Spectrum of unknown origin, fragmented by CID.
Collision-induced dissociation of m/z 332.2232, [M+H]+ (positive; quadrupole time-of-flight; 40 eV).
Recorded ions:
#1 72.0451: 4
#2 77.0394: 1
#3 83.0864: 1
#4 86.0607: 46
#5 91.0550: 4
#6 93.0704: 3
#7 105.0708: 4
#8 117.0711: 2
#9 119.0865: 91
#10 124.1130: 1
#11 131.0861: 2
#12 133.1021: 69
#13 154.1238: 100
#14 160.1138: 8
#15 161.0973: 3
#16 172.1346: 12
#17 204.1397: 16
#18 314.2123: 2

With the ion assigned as [M+H]+, the free molecule has mass 332.2232 - 1.0073 = 331.2159.
Note: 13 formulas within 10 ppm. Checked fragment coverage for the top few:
C13H29N7OS +1.5 ppm, 88%
C20H29NO3 +3.6 ppm, 100%
C14H30N5O2P +6.7 ppm, 92%
C15H27F2N5O -7.4 ppm, 88%
C13H26FN7O2 +8.2 ppm, 92%
Most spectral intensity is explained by C20H29NO3; it sits at +3.6 ppm with RDBE 7.
Fragment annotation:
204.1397 C13H18NO+, loss of C7H12O2
172.1346 C9H18NO2+, loss of C11H12O
160.1138 C11H14N+, loss of C9H16O3
154.1238 C9H16NO+, loss of C11H14O2
133.1021 C10H13+, loss of C10H17NO3
119.0865 C9H11+, loss of C11H19NO3
105.0708 C8H9+, loss of C12H21NO3
91.0550 C7H7+, loss of C13H23NO3; benzyl/tropylium
86.0607 C4H8NO+, loss of C16H22O2
Result: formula C20H29NO3, SMILES Cc1cc(C)cc(CCC(=O)N2CCOCC2C2CCCC2O)c1
